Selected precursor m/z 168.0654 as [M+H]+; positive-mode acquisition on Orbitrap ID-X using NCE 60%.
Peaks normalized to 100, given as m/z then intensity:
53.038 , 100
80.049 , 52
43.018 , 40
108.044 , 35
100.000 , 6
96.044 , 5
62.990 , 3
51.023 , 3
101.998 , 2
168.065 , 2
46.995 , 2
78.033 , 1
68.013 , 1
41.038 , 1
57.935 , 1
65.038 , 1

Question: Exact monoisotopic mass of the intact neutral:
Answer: 167.0582
Question: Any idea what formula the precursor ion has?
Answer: C8H10NO3+
Question: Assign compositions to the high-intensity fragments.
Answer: 108.044 C6H6NO+; 96.044 C5H6NO+; 80.049 C5H6N+
Question: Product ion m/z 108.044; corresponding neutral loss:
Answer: C2H4O2
Question: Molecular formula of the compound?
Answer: C8H9NO3
Question: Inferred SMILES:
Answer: Cc1oc(C2CC2)nc1C(=O)O
